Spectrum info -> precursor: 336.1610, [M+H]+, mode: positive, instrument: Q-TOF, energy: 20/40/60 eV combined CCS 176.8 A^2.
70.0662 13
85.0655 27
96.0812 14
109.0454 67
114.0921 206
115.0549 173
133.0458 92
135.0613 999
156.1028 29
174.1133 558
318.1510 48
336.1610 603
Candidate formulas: C18H22FNO4 (+1.3 ppm), C10H21N7O6 (-4.8 ppm), C10H23F2N3O7 (+9.9 ppm); 41 CHNOPSFCl formulas within 10 ppm. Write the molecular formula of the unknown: C18H22FNO4. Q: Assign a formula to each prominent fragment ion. 318.1510 C18H21FNO3+, 174.1133 C8H16NO3+, 135.0613 C9H8F+, 133.0458 C9H6F+, 114.0921 C6H12NO+, 109.0454 C7H6F+. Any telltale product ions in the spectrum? 109.0454 = fluorobenzyl. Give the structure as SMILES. C(=O)(O)CCN(CC1CCCO1)C(=O)C1CCc2cc(F)ccc21.
